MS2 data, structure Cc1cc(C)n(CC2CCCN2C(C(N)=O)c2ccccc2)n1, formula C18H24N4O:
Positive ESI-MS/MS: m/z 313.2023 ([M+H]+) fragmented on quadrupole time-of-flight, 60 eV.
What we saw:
**weak (up to 5%)** 103.055, 104.050, 134.060, 82.065, 123.056, 112.076
**medium (5 to 30%)** 91.054, 172.113, 77.039, 118.065, 170.097, 130.066, 144.081
**strong (over 30%)** 106.066, 79.055, 84.081
